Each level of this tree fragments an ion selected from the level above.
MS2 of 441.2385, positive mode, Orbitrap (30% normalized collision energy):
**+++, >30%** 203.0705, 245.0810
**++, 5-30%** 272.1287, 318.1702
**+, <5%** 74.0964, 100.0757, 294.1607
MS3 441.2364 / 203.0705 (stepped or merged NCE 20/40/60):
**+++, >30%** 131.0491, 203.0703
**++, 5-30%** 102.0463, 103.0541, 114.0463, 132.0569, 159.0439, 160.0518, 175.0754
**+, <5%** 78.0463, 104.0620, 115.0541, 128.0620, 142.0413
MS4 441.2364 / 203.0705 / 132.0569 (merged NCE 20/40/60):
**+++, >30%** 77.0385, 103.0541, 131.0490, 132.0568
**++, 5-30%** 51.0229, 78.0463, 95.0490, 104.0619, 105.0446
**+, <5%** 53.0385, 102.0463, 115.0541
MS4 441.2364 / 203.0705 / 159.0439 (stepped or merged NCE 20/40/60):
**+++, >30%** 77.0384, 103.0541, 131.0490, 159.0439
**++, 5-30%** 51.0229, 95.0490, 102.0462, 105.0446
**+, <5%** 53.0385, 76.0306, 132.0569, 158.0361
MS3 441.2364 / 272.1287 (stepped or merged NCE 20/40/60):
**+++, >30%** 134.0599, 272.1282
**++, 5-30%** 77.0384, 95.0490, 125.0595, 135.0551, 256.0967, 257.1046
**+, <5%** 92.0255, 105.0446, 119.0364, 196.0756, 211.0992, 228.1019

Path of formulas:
C25H33N2O5+, minus C13H22N2O2 gives C12H11O3+, minus C3H3O2 gives C9H8O+
C25H33N2O5+, minus C13H22N2O2 gives C12H11O3+, minus C2H4O gives C10H7O2+
C25H33N2O5+, minus C9H15NO2 gives C16H18NO3+
adduct	[M+H]+
formula	C25H32N2O5
smiles	C(C)N(CC)C(=O)C1CCC(=O)N(c2ccc(OC)cc2)C1c1ccc(OC)c(OC)c1
